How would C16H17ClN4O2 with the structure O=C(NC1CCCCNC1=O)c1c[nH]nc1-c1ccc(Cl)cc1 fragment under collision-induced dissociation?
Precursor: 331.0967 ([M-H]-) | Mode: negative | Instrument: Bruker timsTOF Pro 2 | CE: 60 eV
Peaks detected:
202.0163|10% [C10H5ClN3-] 177.0217|100% [C9H6ClN2-] 176.0138|20%
CCS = 184.1
